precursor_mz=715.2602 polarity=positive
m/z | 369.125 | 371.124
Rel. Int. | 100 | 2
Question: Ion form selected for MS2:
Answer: [2M+Na]+
Question: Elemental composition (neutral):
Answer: C18H22N2O3S
Question: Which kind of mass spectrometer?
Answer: Bruker timsTOF Pro 2
Question: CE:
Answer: 20 eV
Question: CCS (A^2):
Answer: 269.1
